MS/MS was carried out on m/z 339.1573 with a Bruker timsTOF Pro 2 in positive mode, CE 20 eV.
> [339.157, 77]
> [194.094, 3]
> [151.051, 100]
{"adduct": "[M+H]+", "formula": "C17H18N6O2", "fragments": "151.051 C7H7N2O2+", "smiles": "N#Cc1ccnc(N2CCN(C(=O)c3cc4n(n3)CCCO4)CC2)c1"}
